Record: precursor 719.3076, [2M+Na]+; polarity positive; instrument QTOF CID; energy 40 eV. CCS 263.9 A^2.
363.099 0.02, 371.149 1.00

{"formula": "C20H20N4O2", "fragments": "371.149 C20H20N4NaO2+", "rdbe": "13"}
